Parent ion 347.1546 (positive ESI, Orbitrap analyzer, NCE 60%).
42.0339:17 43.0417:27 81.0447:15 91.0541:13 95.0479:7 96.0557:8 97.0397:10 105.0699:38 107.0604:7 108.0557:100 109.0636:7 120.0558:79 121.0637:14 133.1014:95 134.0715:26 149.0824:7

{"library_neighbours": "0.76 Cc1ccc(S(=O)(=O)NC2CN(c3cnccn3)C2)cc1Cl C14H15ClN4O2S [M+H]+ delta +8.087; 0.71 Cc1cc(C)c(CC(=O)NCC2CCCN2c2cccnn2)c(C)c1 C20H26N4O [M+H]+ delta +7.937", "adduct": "[M+H]+", "formula": "C17H22N4O2S", "precursor_ion": "C17H23N4O2S+", "smiles": "Cc1cc(C)c(C)c(S(=O)(=O)NC2CN(c3cnccn3)C2)c1C"}
